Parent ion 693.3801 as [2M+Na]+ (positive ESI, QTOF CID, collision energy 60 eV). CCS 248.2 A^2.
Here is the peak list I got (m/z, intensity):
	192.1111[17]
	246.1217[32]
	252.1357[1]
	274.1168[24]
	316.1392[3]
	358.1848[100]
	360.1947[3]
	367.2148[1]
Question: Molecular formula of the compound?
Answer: C16H25N5O3
Question: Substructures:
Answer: amide, urea, piperidine
Question: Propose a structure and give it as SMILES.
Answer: CC(C)c1noc(CCC(=O)N2CCCC(N3CCNC3=O)C2)n1
